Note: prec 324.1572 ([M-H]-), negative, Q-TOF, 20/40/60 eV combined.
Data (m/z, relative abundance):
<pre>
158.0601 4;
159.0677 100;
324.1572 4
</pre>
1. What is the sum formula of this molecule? C16H19N7O
2. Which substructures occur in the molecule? urea, pyridine, pyrazole
3. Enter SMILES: Cc1c(C(C)NC(=O)Nc2ccc(-n3cccn3)nc2)cnn1C
